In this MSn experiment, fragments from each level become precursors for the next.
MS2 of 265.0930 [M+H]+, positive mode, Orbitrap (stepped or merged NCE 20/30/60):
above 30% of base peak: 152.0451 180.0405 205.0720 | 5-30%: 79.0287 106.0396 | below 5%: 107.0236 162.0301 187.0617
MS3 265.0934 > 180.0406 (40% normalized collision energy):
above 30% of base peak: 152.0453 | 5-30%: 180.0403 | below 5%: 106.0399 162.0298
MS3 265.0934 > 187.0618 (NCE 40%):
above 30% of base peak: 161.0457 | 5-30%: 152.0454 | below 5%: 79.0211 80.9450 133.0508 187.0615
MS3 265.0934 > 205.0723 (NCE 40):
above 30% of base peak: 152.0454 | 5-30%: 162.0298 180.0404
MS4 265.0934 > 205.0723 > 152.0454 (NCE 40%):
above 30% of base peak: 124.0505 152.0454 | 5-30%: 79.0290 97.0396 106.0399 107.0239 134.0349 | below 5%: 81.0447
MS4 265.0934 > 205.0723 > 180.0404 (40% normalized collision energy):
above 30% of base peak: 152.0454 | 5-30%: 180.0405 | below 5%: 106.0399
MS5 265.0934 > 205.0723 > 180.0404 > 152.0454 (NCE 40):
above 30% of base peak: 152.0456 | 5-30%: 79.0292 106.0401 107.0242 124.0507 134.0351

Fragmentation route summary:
C11H13N4O4+ -(C2H6O3)-> C9H7N4O+
C11H13N4O4+ -(C2H4O2)-> C9H9N4O2+ -(C3H3N)-> C6H6N3O2+
Formula	C11H12N4O4
Smiles	COC(=O)C(C)NC(=O)c1ccc2[nH]c(=O)[nH]c2n1
